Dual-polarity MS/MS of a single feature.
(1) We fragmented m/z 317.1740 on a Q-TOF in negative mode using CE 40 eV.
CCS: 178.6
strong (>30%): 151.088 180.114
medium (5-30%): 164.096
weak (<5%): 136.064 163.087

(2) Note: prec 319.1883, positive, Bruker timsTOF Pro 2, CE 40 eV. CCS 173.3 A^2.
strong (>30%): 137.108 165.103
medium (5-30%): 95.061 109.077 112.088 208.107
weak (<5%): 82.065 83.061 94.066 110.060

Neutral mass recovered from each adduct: 318.1813 from 317.1740 as [M-H]-; 318.1810 from 319.1883 as [M+H]+.
Formula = C15H22N6O2
Fragments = from the [M-H]- precursor, 180.114 C9H14N3O-, 163.087 C9H11N2O-, 151.088 C8H11N2O-
Smiles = CCc1n[nH]c(=O)c(CNC(=O)NCc2ccnn2C)c1CC
Name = 1-[(5,6-diethyl-3-oxo-2,3-dihydropyridazin-4-yl)methyl]-3-[(1-methyl-1H-pyrazol-5-yl)methyl]urea
